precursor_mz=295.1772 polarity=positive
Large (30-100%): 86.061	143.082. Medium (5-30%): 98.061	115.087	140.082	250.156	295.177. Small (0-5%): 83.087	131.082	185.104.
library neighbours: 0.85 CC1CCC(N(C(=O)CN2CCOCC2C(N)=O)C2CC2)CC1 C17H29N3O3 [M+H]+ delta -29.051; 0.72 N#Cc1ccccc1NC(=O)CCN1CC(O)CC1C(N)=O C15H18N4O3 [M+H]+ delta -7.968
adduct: [M+H]+
formula: C14H22N4O3
fragments: 250.156 C13H20N3O2+, 143.082 C6H11N2O2+, 140.082 C6H10N3O+, 115.087 C5H11N2O+, 98.061 C5H8NO+, 86.061 C4H8NO+
neutral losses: CH3NO (formamide (or NH3 + CO)) to 250.156
groups: amide, tertiary amine, morpholine
smiles: NC(=O)C1COCCN1Cc1noc(C2CCCCC2)n1
instrument: Bruker timsTOF Pro 2
collision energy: stepped 20/40/60 eV
ccs: 173.0
